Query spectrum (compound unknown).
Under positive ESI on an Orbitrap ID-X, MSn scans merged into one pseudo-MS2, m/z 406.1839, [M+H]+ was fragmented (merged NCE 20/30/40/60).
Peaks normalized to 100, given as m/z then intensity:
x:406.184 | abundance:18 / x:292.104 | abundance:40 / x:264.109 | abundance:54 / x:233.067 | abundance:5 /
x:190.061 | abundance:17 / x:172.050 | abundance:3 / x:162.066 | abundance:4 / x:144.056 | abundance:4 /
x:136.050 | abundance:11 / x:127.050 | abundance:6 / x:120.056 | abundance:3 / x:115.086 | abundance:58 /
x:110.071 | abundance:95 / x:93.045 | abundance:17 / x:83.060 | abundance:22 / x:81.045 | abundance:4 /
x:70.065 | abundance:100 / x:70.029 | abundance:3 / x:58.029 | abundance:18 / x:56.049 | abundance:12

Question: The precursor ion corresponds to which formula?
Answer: C17H24N7O5+
Question: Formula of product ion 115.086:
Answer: C5H11N2O+
Question: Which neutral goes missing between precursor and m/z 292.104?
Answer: C5H10N2O
Question: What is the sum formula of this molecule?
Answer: C17H23N7O5
Question: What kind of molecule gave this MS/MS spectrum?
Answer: Organic acids and derivatives > Carboxylic acids and derivatives > Amino acids, peptides, and analogues
Question: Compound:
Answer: Taltirelin
Question: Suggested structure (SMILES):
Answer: O=C1NC(C(=O)NC(Cc2cnc[nH]2)C(=O)N2CCCC2C(N)=O)CC(=O)N1C
